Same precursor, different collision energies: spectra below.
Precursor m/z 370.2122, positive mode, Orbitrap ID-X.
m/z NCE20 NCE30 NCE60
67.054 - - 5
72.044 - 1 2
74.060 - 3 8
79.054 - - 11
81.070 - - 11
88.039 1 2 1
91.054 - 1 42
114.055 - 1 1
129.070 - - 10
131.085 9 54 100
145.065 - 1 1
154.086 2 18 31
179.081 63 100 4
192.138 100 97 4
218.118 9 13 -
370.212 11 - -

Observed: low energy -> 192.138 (C12H18NO+) base peak; high energy -> 131.085 (C10H11+) base peak.
Which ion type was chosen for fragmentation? [M+H]+
Provide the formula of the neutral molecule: C21H27N3O3
Propose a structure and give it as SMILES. O=C(NCc1noc2c1CCCC2)N1CCOC(CCc2ccccc2)C1
What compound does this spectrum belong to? 2-(2-phenylethyl)-N-[(4,5,6,7-tetrahydro-1,2-benzoxazol-3-yl)methyl]morpholine-4-carboxamide
